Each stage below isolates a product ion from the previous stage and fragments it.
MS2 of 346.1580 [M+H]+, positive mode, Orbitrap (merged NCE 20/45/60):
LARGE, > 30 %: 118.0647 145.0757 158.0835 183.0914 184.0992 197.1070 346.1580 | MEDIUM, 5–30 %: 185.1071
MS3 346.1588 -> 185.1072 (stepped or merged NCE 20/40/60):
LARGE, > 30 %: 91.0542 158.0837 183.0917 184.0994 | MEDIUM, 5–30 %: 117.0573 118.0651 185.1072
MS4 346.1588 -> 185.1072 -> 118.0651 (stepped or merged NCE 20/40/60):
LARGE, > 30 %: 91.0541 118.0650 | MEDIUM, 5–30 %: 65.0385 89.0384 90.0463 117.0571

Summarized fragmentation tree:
C18H24N3O2S+ -(C6H11NO2S)-> C12H13N2+
{"formula": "C18H23N3O2S", "smiles": "O=S(=O)(CCC1CC1)N1CCCC1c1ncc(-c2ccccc2)[nH]1"}
